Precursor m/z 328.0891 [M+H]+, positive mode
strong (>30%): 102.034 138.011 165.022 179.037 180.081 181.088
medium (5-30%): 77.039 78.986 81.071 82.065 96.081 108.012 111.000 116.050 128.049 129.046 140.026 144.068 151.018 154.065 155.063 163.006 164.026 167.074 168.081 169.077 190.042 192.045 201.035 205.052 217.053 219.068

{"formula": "C14H18ClN3O2S", "smiles": "CS(=O)(=O)NCC1CCCN(c2c(Cl)cccc2C#N)C1", "instrument": "Bruker timsTOF Pro 2", "collision_energy": "60 eV", "ccs": "169.9"}
